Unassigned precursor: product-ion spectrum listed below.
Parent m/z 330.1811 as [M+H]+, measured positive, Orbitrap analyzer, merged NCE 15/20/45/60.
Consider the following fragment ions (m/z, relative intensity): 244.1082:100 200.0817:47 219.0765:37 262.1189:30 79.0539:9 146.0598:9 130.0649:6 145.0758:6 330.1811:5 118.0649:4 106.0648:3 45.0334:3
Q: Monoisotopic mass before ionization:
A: 329.1739
Q: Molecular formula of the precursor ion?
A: C18H24N3O3+
Q: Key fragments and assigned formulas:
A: 262.1189 C13H16N3O3+, 244.1082 C13H14N3O2+, 219.0765 C11H11N2O3+, 200.0817 C11H10N3O+, 145.0758 C9H9N2+, 106.0648 C7H8N+, 79.0539 C6H7+
Q: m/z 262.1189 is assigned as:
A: C13H16N3O3+
Q: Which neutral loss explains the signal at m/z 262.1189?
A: C5H8
Q: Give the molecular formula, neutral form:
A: C18H23N3O3
Q: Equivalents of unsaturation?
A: 9
Q: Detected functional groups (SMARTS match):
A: amide; benzene ring; morpholine; pyrazole
Q: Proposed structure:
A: N1(C(=O)c2cc(=O)n(-c3ccc(C)cc3)[nH]2)CCOCC1(C)CC
